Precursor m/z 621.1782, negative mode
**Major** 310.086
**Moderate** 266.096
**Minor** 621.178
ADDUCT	[2M-H]-
FORMULA	C15H18ClNO4
SMILES	CC1CCC(CCC(=O)Nc2ccc(Cl)c(C(=O)O)c2)O1
INSTRUMENT	Bruker timsTOF Pro 2
COLLISION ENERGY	20 eV
CCS	237.1
